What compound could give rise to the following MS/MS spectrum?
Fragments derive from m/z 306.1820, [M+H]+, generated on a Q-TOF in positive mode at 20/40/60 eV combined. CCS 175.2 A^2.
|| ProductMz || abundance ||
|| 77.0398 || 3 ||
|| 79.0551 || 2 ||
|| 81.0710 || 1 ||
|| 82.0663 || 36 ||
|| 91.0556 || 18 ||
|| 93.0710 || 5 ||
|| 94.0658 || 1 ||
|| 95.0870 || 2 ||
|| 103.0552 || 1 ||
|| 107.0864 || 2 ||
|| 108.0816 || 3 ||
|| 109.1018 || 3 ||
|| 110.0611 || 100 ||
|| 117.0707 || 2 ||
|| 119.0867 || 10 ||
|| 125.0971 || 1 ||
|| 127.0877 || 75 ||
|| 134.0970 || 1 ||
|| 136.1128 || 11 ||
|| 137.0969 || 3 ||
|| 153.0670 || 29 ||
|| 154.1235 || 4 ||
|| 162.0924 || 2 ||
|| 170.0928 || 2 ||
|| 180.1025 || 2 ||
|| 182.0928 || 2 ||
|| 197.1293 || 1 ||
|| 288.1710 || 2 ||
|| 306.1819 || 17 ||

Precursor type [M+H]+; M(neutral) = 306.1820 - 1.0073 = 305.1747 Da.
My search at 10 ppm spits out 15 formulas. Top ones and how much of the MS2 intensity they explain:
C9H23N9OS +0.3 ppm, 98%
C16H23N3O3 +2.6 ppm, 100%
C9H20FN9O2 +7.6 ppm, 99%
Fragments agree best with C16H23N3O3, which has 7 rings plus double bonds and a +2.6 ppm error.
Candidate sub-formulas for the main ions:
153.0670 C7H9N2O2+, loss of C9H15NO
127.0877 C6H11N2O+, loss of C10H13NO2
110.0611 C6H8NO+, loss of C10H16N2O2
91.0556 C7H7+, loss of C9H17N3O3
82.0663 C5H8N+, loss of C11H16N2O3
Q: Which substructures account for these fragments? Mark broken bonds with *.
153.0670 *C(=O)NCc1coc(CC)n1
127.0877 *NCc1coc(CC)n1
110.0611 *Cc1coc(CC)n1
Our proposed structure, n1c(CNC(=O)NCC23CC2COC32CCC2)coc1CC, matches the formula C16H23N3O3.
